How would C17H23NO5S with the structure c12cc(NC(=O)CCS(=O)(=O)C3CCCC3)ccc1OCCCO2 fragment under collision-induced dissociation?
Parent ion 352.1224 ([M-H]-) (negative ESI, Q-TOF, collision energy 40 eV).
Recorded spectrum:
strong (>30%): 133.0331 63.9633
medium (5-30%): 123.0817
weak (<5%): 64.9708
